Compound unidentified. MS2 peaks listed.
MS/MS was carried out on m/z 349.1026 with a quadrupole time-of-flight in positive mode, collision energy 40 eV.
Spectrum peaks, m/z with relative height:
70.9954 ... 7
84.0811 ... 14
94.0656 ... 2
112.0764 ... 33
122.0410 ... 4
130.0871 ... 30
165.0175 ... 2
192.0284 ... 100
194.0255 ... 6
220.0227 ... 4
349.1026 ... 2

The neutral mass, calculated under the [M+H]+ assumption, is 349.1026 - 1.0073 = 348.0953 Da.
Mass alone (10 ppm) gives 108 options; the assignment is C17H17FN2O3S, error +2.7 ppm, RDBE 10.
Proposed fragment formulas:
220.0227 C11H7FNOS+, loss of C6H11NO2
192.0284 C10H7FNS+, loss of C7H11NO3
130.0871 C6H12NO2+, loss of C11H6FNOS
112.0764 C6H10NO+, loss of C11H8FNO2S
84.0811 C5H10N+, loss of C12H8FNO3S; tetrahydropyridinium (piperidine type)
Proposed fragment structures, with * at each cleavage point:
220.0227 *C(=O)Cc1csc(-c2ccc(F)cc2)n1
192.0284 *Cc1csc(-c2ccc(F)cc2)n1
130.0871 *N1CCC(C(=O)O)CC1
84.0811 *C1CCN(*)CC1
Our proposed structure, C1CC(C(=O)O)CCN1C(=O)Cc1csc(-c2ccc(F)cc2)n1, matches the formula C17H17FN2O3S.
